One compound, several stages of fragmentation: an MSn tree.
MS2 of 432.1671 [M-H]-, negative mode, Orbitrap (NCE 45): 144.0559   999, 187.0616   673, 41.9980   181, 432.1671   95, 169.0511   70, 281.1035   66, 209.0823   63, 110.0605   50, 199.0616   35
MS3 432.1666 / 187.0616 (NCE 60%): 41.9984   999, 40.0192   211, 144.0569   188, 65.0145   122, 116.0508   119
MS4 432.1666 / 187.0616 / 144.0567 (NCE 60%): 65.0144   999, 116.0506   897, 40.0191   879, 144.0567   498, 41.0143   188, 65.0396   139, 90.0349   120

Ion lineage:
C23H22N5O4-, minus C14H15NO3 gives C9H7N4O-, minus CHNO gives C8H6N3-
Formula	C23H23N5O4
Smiles	N1(C(=O)c2cc(-c3ccncc3)n[nH]2)CCCC(C(=O)NCc2ccc3c(c2)OCO3)C1
Name	N-[(2H-1,3-BENZODIOXOL-5-YL)METHYL]-1-[5-(PYRIDIN-4-YL)-1H-PYRAZOLE-3-CARBONYL]PIPERIDINE-3-CARBOXAMIDE
